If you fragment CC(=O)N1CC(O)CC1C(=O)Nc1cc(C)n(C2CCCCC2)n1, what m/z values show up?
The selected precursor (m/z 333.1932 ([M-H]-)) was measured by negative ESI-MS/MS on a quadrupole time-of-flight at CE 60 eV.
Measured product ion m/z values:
81.035 (rel. 3) (C5H5O-)
84.047 (rel. 2) (C4H6NO-)
95.049 (rel. 100) (C6H7O-)
96.057 (rel. 28) (C4H6N3-)
100.040 (rel. 4) (C4H6NO2-)
122.037 (rel. 34) (C5H4N3O-)
148.051 (rel. 8) (C7H6N3O-)
178.136 (rel. 9) (C10H16N3-)
209.102 (rel. 3)
Ion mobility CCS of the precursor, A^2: 193.4
